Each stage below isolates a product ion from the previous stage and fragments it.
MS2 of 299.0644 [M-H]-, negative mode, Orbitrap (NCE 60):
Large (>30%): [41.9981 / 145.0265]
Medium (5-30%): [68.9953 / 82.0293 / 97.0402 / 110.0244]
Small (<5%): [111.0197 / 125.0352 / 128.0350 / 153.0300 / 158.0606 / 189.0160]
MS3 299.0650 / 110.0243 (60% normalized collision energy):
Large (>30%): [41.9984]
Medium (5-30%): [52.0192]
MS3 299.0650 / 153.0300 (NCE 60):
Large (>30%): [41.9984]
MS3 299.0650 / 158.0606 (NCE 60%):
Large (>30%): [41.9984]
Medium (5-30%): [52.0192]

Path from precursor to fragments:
C13H10F3N2O3-, minus C8H6F3NO gives C5H4NO2-
C13H10F3N2O3-, minus C7H5F3 gives C6H5N2O3-
C13H10F3N2O3-, minus C3H2F3NO2 gives C10H8NO-
formula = C13H11F3N2O3
smiles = FC(F)(F)c1ccccc1C(=O)NC1CCC(=O)NC1=O
